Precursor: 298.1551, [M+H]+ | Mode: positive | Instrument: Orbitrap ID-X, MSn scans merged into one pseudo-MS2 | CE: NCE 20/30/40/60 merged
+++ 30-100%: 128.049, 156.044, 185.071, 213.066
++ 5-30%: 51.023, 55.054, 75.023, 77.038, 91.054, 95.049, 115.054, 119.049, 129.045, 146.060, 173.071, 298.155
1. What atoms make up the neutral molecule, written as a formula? C17H19N3O2
2. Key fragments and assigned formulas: 213.066 C12H9N2O2+, 185.071 C11H9N2O+, 156.044 C10H6NO+
3. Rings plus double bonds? 10
4. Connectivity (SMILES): CN(CC1CC1)C(=O)Cn1ccc(-c2ccccc2)nc1=O
